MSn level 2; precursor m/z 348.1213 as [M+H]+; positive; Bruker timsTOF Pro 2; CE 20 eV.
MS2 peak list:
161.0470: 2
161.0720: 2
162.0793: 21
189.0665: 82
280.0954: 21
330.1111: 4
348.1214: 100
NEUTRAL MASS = 347.1131
PRECURSOR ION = C17H14N7O2+
FRAGMENTS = 330.1111 C17H12N7O+; 280.0954 C13H10N7O+
NEUTRAL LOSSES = H2O (water) to 330.1111
FORMULA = C17H13N7O2
RDBE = 15
GROUPS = amide, pyridine, imidazole
SMILES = O=C(Nc1cc(-c2nc(-c3cnc4cnccn34)no2)ccn1)C1CC1
